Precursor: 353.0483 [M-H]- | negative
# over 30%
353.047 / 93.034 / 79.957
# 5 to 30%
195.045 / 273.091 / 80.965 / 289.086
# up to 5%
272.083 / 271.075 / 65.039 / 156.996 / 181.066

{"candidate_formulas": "C22H11ClN2O (-1.2 ppm), C19H14O5S (-1.7 ppm), C20H15FOS2 (+2.1 ppm); 75 CHNOPSFCl formulas within 5 ppm", "formula": "C19H14O5S", "fragments": "195.045 C13H7O2-, 93.034 C6H5O-, 79.957 O3S-", "smiles": "S(=O)(=O)(O)c1ccccc1C(=C1C=CC(=O)C=C1)c1ccc(O)cc1", "instrument": "Orbitrap ID-X, MSn scans merged into one pseudo-MS2", "collision_energy": "NCE 20/40/45/60 merged"}
